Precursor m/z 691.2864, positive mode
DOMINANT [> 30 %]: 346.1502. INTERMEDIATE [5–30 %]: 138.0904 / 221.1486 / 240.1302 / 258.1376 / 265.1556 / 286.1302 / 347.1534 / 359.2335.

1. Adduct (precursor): [2M+H]+
2. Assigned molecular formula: C14H18F3N5O2
3. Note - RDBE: 7
4. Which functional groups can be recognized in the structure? lactam; urea; piperidine; pyrazole; trifluoromethyl
5. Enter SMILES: CN1CC2C(CCCN2C(=O)Nc2cn(C)nc2C(F)(F)F)C1=O
6. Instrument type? Bruker timsTOF Pro 2
7. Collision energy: stepped 20/40/60 eV
8. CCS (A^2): 255.1
